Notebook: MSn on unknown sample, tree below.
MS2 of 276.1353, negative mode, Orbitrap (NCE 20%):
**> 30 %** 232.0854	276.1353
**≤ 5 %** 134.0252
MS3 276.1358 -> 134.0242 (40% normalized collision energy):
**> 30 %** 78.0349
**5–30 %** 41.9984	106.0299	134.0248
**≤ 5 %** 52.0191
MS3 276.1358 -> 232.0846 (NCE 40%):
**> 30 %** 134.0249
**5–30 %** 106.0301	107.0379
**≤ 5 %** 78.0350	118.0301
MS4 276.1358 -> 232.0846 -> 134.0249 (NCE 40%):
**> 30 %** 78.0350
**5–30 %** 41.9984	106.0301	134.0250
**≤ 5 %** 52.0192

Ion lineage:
C14H18N3O3- -(C7H14N2O)-> C7H4NO2-
C14H18N3O3- -(C2H6N)-> C12H12N2O3- -(C5H8NO)-> C7H4NO2-
Adduct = [M-H]-
Formula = C14H19N3O3
Smiles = NCCOc1ccc(NC(=O)C2CCC(=O)NC2)cc1
